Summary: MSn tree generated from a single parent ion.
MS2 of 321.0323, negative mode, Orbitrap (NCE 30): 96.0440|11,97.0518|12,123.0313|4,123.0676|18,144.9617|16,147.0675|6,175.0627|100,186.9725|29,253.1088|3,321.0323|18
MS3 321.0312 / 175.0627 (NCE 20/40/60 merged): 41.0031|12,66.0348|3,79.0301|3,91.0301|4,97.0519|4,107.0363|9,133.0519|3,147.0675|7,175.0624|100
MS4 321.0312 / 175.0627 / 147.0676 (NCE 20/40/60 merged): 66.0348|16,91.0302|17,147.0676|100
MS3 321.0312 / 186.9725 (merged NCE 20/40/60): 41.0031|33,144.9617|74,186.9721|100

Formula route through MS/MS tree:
C14H11Cl2N4O-, minus C6H4Cl2 gives C8H7N4O-, minus CO gives C7H7N4-
How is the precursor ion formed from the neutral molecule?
[M-H]-
So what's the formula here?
C14H12Cl2N4O
Structure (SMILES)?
Cc1nc(NCc2ccc(-c3cc(Cl)cc(Cl)c3)o2)n[nH]1
